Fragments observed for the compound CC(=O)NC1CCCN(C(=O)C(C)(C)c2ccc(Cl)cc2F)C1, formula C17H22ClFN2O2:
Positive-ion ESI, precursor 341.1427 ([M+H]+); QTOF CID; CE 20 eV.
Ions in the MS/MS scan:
peak 84.081 I=71 | peak 125.107 I=37 | peak 126.091 I=3 | peak 143.006 I=3 | peak 143.118 I=50 | peak 171.037 I=100 | peak 282.106 I=8 | peak 299.132 I=10 | peak 341.143 I=94
